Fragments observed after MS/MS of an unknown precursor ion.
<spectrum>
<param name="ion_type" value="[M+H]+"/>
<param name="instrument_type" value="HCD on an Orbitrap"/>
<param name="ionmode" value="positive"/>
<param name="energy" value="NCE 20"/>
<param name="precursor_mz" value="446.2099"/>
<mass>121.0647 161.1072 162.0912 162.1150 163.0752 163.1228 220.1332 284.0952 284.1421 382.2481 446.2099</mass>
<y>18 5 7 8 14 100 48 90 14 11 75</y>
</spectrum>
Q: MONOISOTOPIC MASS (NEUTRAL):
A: 445.2035
Q: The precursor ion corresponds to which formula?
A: C23H32N3O4S+
Q: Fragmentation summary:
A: 284.0952 C13H18NO4S+; 220.1332 C13H18NO2+; 163.1228 C10H15N2+
Q: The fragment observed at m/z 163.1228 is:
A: C10H15N2+
Q: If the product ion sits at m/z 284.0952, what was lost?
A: C10H14N2
Q: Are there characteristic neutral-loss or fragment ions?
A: 121.0647 = methoxybenzyl
Q: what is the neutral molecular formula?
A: C23H31N3O4S
Q: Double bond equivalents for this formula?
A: 10
Q: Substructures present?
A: amide, methoxy, aniline nitrogen, sulfonamide, benzene ring, piperazine
Q: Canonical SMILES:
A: COc1ccc(CCC(=O)NCCCS(=O)(=O)N2CCN(c3ccccc3)CC2)cc1
